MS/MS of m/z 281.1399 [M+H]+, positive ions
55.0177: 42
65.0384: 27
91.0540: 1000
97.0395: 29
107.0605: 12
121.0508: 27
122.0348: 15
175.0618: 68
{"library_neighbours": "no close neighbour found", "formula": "C16H16N4O", "smiles": "CCC(Cc1ccccc1)c1nc(-c2ncccn2)no1", "instrument": "Orbitrap ID-X", "collision_energy": "NCE 60"}
